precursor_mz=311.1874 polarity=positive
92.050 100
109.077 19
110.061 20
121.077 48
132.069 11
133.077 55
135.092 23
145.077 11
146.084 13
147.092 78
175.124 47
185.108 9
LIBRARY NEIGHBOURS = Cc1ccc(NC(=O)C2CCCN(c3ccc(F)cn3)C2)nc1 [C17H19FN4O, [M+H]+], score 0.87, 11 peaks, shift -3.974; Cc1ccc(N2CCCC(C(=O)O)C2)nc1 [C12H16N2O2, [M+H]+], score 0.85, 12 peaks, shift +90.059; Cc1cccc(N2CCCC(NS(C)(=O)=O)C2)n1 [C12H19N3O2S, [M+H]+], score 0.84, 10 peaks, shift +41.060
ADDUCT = [M+H]+
FORMULA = C18H22N4O
RDBE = 10
SMILES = N(C(=O)C1CCCN(c2cc(C)ccn2)C1)c1ccc(C)cn1
NAME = 1-(4-methylpyridin-2-yl)-N-(5-methylpyridin-2-yl)piperidine-3-carboxamide
INSTRUMENT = Bruker timsTOF Pro 2
COLLISION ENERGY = 60 eV
CCS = 176.8
